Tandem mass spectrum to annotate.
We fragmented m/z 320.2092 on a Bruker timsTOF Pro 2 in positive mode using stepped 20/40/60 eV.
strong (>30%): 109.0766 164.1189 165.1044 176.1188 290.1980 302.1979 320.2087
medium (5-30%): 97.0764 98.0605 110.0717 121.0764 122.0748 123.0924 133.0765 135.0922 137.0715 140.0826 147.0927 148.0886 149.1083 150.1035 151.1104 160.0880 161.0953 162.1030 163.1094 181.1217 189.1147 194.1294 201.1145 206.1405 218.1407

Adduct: [M+H]+
Neutral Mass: 319.2008
Precursor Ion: C16H26N5O2+
Fragments: 302.1979 C16H24N5O+, 290.1980 C15H24N5O+, 109.0766 C6H9N2+
Neutral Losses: H2O (water) to 302.1979, CH2O (formaldehyde) to 290.1980
Formula: C16H25N5O2
Rdbe: 7
Groups: secondary amine; pyrazole
Smiles: CCCCc1nc(CNC2CCOC2c2cnn(C)c2C)no1
